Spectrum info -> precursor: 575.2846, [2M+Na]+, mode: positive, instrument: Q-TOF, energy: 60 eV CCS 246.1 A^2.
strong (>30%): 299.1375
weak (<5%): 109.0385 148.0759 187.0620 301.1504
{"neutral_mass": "276.1474", "formula": "C15H20N2O3", "precursor_ion": "C30H40N4NaO6+", "fragments": "299.1375 C15H20N2NaO3+", "rdbe": "7", "smiles": "CN(C)c1ccc(C(=O)OCC(=O)N2CCCC2)cc1"}
